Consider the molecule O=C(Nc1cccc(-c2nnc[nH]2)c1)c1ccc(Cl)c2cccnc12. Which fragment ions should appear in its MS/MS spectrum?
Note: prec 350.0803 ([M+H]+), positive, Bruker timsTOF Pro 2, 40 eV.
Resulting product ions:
strong (>30%): 190.0059 [C10H5ClNO+]
medium (5-30%): 162.0108 [C9H5ClN+] 332.0698 [C18H11ClN5+]
weak (<5%): 116.0497
Collision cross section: 184.7
